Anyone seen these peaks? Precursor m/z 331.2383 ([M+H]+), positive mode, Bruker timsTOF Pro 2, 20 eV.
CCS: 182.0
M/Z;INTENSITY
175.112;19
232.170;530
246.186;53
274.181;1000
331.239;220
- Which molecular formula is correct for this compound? C20H30N2O2
- Substructure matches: amide
- Predicted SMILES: O=C(CC12CC3CC(C1)CC(CC(=O)NC1CC1)(C3)C2)NC1CC1
